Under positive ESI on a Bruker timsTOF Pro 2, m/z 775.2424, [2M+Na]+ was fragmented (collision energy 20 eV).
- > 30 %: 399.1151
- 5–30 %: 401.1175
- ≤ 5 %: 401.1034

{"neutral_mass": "376.1257", "formula": "C19H21FN2O3S"}
